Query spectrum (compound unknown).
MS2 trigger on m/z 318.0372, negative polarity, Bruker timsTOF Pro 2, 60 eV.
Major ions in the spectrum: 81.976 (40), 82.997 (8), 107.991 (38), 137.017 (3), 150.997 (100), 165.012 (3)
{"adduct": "[M-H]-", "formula": "C14H13N3O2S2", "groups": "amide, thiophene, pyrimidine", "smiles": "O=C(Cn1cnc2ccsc2c1=O)NCCc1cccs1"}
